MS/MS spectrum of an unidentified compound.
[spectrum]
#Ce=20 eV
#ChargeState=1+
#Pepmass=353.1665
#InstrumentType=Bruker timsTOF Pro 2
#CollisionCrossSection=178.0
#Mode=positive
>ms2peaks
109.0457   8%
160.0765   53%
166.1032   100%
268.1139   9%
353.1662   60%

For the [M+H]+ case the neutral comes to 353.1665 - 1.0073 = 352.1592 Da.
Mass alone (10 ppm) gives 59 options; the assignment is C21H21FN2O2, error +1.5 ppm, RDBE 12.
Top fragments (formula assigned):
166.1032 C10H13FN+, loss of C11H9NO2
109.0457 C7H6F+, loss of C14H16N2O2; fluorobenzyl
Name: N-cyclopropyl-N-[(2-fluorophenyl)methyl]-2-(4-methoxy-1H-indol-3-yl)acetamide; Formula: C21H21FN2O2; SMILES: COc1cccc2[nH]cc(CC(=O)N(Cc3ccccc3F)C3CC3)c12
